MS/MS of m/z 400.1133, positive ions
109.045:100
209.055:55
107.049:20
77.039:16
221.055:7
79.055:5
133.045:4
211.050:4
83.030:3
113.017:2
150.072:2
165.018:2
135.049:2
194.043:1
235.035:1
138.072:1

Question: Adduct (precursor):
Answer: [M+H]+
Question: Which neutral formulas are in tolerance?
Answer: C20H16ClF2N5 (-0.5 ppm), C12H20ClF2N7O2S (+1.1 ppm), C20H18FN3O3S (+1.8 ppm), C10H16F3N9O3S (+2.8 ppm), C12H14F5N7O3 (-4.5 ppm); 167 CHNOPSFCl formulas within 10 ppm
Question: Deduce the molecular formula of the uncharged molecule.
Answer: C20H18FN3O3S
Question: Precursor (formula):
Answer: C20H19FN3O3S+
Question: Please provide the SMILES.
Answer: O=C(COc1ccccc1)NCC(=O)Nc1ncc(Cc2ccccc2F)s1
Question: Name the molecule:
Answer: N-[({5-[(2-fluorophenyl)methyl]-1,3-thiazol-2-yl}carbamoyl)methyl]-2-phenoxyacetamide
Question: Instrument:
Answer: Bruker timsTOF Pro 2
Question: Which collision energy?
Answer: 60 eV
Question: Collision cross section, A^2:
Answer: 200.1
